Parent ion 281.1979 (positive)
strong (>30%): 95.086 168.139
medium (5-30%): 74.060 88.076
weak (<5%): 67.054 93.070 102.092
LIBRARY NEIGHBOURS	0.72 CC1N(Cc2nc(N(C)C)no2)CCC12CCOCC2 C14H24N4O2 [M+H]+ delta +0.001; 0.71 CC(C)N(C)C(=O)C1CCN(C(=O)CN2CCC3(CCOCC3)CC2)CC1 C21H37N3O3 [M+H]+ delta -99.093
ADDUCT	[M+H]+
FORMULA	C14H24N4O2
SMILES	CN(C)c1noc(CN(CCO)C2CC3CCC2C3)n1
INSTRUMENT	Bruker timsTOF Pro 2
COLLISION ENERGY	40 eV
CCS	166.5
